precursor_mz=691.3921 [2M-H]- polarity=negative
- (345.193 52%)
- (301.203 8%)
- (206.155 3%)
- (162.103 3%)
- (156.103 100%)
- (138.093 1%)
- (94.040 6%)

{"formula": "C18H26N4O3", "groups": "carboxylic acid; amide; piperidine", "smiles": "O=C(O)CCC1CCCCN1C(=O)C1CCN(c2cnccn2)CC1", "name": "3-{1-[1-(pyrazin-2-yl)piperidine-4-carbonyl]piperidin-2-yl}propanoic acid", "instrument": "Bruker timsTOF Pro 2", "collision_energy": "60 eV", "ccs": "261.2"}
